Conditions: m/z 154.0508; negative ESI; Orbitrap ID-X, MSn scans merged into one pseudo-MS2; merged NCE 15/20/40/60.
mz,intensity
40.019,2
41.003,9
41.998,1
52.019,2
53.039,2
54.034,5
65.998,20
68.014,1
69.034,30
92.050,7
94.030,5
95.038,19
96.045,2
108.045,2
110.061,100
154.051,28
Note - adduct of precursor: [M-H]-. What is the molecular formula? C7H9NO3. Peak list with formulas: 110.061 C6H8NO-; 95.038 C5H5NO-; 94.030 C5H4NO-; 92.050 C6H6N-; 65.998 C3NO-. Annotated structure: CCc1onc(C)c1C(=O)O.
